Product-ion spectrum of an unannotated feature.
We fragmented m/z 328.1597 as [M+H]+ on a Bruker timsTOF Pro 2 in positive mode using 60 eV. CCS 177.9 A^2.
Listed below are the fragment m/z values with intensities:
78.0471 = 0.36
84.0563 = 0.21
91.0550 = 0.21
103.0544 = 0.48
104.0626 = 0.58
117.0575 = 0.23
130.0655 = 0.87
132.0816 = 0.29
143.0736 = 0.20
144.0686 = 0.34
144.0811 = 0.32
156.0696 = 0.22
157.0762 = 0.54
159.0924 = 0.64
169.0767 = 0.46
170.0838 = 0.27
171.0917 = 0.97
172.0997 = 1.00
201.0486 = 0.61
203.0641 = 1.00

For [M+H]+ the neutral molecule weighs 328.1597 - 1.0073 = 327.1524.
Of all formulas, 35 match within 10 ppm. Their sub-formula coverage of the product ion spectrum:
C14H22FN5OS -1.5 ppm, 89%
C17H21N5S +2.0 ppm, 96%
C15H23FN3O2P +3.8 ppm, 95%
Fragment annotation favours C17H21N5S, with a +2.0 ppm error and RDBE of 10.
Fragment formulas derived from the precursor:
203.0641 C11H11N2S+, loss of C6H11N3
201.0486 C11H9N2S+, loss of C6H13N3
172.0997 C11H12N2+, loss of C6H10N3S
171.0917 C11H11N2+, loss of C6H11N3S
159.0924 C10H11N2+, loss of C7H11N3S
Cleaved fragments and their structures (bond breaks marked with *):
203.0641 *SCc1ccc(-n2ccnc2)cc1C
201.0486 *SCc1ccc(-n2ccnc2)cc1C
172.0997 *Cc1ccc(-n2ccnc2)cc1C
171.0917 *Cc1ccc(-n2ccnc2)cc1C
The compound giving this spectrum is 3-({[4-(1H-imidazol-1-yl)-2-methylphenyl]methyl}sulfanyl)-5-methyl-4-(propan-2-yl)-4H-1,2,4-triazole, C17H21N5S, SMILES n1nc(C)n(C(C)C)c1SCc1ccc(-n2ccnc2)cc1C.
